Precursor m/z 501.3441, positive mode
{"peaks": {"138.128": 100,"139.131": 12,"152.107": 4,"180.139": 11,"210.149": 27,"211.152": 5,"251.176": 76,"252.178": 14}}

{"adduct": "[2M+H]+", "neutral_mass": "250.1681", "formula": "C14H22N2O2", "precursor_ion": "C28H45N4O4+", "groups": "amide; piperidine", "smiles": "O=C(C)N1CC(C(=O)N2CCC3(CCC3)CC2)C1", "instrument": "Bruker timsTOF Pro 2", "collision_energy": "40 eV", "ccs": "244.9"}
